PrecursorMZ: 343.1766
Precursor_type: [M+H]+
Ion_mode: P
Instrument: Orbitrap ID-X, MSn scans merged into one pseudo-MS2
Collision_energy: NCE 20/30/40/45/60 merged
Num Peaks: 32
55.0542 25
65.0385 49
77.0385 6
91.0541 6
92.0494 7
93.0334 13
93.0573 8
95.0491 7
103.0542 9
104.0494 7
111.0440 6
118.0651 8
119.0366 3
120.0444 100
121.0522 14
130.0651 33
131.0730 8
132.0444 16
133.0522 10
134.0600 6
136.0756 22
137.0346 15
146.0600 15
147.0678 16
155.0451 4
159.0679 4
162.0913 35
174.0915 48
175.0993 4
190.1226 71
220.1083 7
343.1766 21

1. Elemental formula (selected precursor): C18H23N4O3+
2. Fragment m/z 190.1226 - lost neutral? C6H7N3O2
3. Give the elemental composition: C18H22N4O3
4. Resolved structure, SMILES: C(=O)(NC1CCN(c2ccccc2OC)CC1)c1ccc(=O)n(C)n1
